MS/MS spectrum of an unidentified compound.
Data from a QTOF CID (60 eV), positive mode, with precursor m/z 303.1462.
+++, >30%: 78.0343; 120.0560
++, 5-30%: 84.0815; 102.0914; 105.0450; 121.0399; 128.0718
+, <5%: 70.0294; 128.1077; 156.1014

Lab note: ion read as [M+H]+, so M = 303.1462 - 1.0073 = 302.1389 Da.
Tolerance 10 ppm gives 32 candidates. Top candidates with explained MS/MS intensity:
C12H19FN4O4 -0.4 ppm, 100%
C13H23N2O4P -2.1 ppm, 100%
C15H18N4O3 +3.4 ppm, 100%
C9H19N8O2P +6.8 ppm, 100%
Tie-break: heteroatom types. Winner C15H18N4O3 (+3.4 ppm, RDBE 9); runner-up C12H19FN4O4 needs more element kinds.
Key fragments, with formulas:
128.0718 C6H10NO2+, loss of C9H9N3O
120.0560 C6H6N3+, loss of C9H13NO3
102.0914 C5H12NO+, loss of C10H7N3O2
84.0815 C5H10N+, loss of C10H9N3O3
78.0343 C5H4N+, loss of C10H15N3O3
Compound: CC1CN(C(=O)CCc2nc(-c3ccccn3)no2)CCO1; Formula: C15H18N4O3
